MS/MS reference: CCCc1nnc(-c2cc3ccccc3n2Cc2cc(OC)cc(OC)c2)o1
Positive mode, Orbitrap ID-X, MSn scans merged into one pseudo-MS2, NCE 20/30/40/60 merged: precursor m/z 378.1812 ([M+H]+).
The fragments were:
strong (>30%): 65.038 78.046 [C6H6+] 91.054 [C7H7+] 151.075 [C9H11O2+] 378.181 [C22H24N3O3+]
medium (5-30%): 77.038 [C6H5+] 121.065 [C8H9O+] 240.113 [C14H14N3O+]
